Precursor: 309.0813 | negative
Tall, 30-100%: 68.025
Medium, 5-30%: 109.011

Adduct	[M-H]-
Neutral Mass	310.0888
Formula	C16H14N4OS
Precursor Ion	C16H13N4OS-
Fragments	109.011 C6H5S-, 68.025 C2H2N3-
Groups	amide; thioether; benzene ring
Smiles	O=C(Nn1cnnc1)C(Sc1ccccc1)c1ccccc1
Instrument	Orbitrap ID-X
Collision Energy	NCE 60%
